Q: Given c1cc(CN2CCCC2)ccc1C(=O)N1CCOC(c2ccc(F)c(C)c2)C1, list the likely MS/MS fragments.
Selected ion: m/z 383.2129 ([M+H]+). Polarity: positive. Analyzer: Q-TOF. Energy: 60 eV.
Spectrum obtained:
{91.0541=100 C7H7+,119.0494=73 C8H7O+,118.0416=22 C8H6O+,90.0465=16 C7H6+,105.0699=12 C8H9+,130.0653=9 C9H8N+,103.0542=8 C8H7+,173.0840=8 C11H11NO+,104.0621=7 C8H8+,123.0606=7 C8H8F+,146.0968=7 C10H12N+,192.0839=6,118.0655=6 C8H8N+,117.0705=5,131.0734=5 C9H9N+,137.0402=5 C8H6FO+,77.0384=5 C6H5+,146.0607=4,89.0385=3 C7H5+,70.0654=3 C4H8N+}
CCS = 209.2
